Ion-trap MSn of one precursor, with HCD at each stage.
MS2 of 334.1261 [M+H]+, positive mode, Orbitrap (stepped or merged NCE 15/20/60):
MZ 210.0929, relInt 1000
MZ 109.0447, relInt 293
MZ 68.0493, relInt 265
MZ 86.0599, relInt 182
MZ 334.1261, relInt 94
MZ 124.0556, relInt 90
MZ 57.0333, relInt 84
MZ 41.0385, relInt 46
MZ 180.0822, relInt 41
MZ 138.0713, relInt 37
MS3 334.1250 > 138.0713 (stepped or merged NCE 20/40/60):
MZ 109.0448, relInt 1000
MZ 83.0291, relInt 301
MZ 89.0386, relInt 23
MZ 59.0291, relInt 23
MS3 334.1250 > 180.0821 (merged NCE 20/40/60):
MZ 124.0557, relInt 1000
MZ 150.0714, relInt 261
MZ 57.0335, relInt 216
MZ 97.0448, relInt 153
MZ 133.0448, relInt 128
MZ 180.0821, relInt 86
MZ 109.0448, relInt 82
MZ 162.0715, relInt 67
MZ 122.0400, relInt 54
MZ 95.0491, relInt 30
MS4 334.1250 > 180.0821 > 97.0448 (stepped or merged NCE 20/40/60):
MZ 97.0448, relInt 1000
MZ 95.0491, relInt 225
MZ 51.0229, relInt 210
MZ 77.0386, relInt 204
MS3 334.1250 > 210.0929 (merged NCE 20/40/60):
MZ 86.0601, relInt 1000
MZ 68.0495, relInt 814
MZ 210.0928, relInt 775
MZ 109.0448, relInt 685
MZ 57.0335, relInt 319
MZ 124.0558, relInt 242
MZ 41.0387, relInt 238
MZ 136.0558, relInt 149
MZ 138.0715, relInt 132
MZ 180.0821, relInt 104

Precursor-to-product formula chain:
C18H18F2NO3+ -(C10H9FO3)-> C8H9FN+
C18H18F2NO3+ -(C8H7FO2)-> C10H11FNO+ -(C4H5NO)-> C6H6F+
C18H18F2NO3+ -(C7H5FO)-> C11H13FNO2+
So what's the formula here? C18H17F2NO3. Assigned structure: OCC12COC(c3ccc(F)cc3)N1C(c1ccc(F)cc1)OC2.
